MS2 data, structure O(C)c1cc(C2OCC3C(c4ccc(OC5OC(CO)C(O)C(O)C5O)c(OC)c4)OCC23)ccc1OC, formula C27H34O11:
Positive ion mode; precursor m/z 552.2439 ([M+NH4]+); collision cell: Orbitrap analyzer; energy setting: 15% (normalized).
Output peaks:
137.060	10	C8H9O2+
151.075	5	C9H11O2+
175.076	13	C11H11O2+
180.087	9
189.091	20	C12H13O2+
201.091	10	C13H13O2+
205.086	17	C12H13O3+
219.102	19	C13H15O3+
231.102	9	C14H15O3+
235.097	56	C13H15O4+
249.112	70	C14H17O4+
284.104	6
285.112	6
337.144	30	C21H21O4+
355.154	100	C21H23O5+
373.165	18	C21H25O6+
